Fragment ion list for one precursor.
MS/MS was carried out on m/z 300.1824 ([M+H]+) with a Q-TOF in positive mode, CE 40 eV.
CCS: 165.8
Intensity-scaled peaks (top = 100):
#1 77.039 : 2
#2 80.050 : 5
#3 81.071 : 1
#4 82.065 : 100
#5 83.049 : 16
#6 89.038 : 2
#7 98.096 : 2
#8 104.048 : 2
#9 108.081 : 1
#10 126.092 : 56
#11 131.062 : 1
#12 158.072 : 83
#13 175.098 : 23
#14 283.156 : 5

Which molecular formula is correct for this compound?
C16H21N5O
Putative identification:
2-(piperidin-4-yl)-N-{[3-(1H-1,2,4-triazol-1-yl)phenyl]methyl}acetamide
Connectivity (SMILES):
O=C(CC1CCNCC1)NCc1cccc(-n2cncn2)c1
